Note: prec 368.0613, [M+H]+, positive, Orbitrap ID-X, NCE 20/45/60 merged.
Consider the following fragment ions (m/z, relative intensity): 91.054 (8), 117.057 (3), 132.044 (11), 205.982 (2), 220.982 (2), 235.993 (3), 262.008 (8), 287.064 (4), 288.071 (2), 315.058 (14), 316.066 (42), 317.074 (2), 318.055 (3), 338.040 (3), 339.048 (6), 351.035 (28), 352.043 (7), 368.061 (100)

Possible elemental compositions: C19H14ClN3OS (-1.6 ppm), C14H14ClF4N3S (+1.9 ppm), C12H10F5N5OS (+3.8 ppm), C9H22NO8PS2 (+4.3 ppm); 72 CHNOPSFCl formulas within 5 ppm. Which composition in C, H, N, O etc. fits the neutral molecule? C19H14ClN3OS. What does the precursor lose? H3N (ammonia) to 351.035. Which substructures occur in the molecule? benzene ring; thiophene; pyrimidine; aryl chloride. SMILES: Nn1c(Cc2ccccc2)nc2scc(-c3ccc(Cl)cc3)c2c1=O.
